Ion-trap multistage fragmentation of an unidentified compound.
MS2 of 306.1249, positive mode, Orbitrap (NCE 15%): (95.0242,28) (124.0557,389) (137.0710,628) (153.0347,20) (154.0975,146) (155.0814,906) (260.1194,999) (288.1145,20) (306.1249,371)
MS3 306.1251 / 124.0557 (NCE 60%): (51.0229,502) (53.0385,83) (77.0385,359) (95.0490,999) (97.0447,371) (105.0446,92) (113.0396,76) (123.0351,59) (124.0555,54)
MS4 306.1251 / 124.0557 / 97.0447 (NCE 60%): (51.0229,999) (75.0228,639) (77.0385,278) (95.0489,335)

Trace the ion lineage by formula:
C15H17FN3O3+, minus C8H10N2O3 gives C7H7FN+, minus CHN gives C6H6F+
{"adduct": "[M+H]+", "formula": "C15H16FN3O3", "smiles": "CC(C)n1ccc(C(=O)NC(C(=O)O)c2ccccc2F)n1"}
